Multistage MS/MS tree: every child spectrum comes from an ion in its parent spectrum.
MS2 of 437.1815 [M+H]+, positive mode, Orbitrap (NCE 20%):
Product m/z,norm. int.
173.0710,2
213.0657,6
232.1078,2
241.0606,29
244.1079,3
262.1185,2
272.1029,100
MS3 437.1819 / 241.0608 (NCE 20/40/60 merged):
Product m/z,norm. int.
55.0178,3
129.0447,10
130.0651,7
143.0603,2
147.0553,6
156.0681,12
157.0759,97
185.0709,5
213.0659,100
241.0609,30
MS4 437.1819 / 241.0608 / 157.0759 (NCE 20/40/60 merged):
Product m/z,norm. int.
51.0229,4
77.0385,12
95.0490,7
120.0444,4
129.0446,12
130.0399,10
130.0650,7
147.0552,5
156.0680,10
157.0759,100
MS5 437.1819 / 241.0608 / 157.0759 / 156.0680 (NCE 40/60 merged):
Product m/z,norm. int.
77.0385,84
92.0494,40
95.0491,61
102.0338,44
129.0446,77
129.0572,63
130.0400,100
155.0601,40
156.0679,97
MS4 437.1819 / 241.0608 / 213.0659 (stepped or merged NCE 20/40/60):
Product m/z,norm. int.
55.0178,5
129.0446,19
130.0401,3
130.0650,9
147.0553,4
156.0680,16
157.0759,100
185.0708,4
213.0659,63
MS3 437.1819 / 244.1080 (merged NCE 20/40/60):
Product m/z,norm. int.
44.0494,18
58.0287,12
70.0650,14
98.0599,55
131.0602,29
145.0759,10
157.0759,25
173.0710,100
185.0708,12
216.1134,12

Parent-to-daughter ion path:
C23H25N4O5+, minus C10H16N2O2 gives C13H9N2O3+, minus C3O3 gives C10H9N2+, minus H gives C10H8N2+
C23H25N4O5+, minus C10H16N2O2 gives C13H9N2O3+, minus CO gives C12H9N2O2+
C23H25N4O5+, minus C10H11NO3 gives C13H14N3O2+
1. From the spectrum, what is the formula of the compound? C23H24N4O5
2. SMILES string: CCOC(=O)c1cccc(NC(=O)Cn2c(=O)c(CCC(=O)NC)nc3ccccc32)c1
3. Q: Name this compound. ETHYL 3-(2-{3-[2-(METHYLCARBAMOYL)ETHYL]-2-OXO-1,2-DIHYDROQUINOXALIN-1-YL}ACETAMIDO)BENZOATE
